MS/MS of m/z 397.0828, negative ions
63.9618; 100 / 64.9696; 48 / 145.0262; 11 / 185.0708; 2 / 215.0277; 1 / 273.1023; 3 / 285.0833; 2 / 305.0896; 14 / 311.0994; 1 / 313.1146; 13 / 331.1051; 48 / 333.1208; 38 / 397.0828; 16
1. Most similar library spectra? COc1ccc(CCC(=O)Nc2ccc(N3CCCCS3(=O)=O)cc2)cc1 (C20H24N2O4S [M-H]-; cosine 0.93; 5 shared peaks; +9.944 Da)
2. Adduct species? [M-H]-
3. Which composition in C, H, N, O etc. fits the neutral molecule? C18H17F3N2O3S
4. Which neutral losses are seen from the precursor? O2S (sulfur dioxide) to 333.1208
5. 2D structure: C1CCN(c2ccc(NC(=O)c3ccccc3C(F)(F)F)cc2)S(=O)(=O)C1
6. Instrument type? Orbitrap ID-X
7. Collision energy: NCE 30%
